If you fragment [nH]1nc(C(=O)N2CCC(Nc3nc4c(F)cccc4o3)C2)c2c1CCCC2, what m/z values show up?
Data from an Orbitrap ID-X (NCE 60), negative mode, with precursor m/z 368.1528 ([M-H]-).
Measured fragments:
m/z 121.0767;2  150.0229;51  151.0308;100  192.0574;2  220.0887;7.
